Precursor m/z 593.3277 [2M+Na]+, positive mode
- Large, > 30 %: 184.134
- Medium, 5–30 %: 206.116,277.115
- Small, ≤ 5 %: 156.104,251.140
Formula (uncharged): C13H23N3O4. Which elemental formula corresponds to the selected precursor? C26H46N6NaO8+. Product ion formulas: 277.115 C12H18N2NaO4+, 206.116 C10H17NNaO2+, 184.134 C10H18NO2+. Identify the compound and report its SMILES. CCOC(=O)C1CCCN(C(C)C(=O)NC(=O)NC)C1. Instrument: Bruker timsTOF Pro 2. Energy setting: 60 eV. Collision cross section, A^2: 254.2.
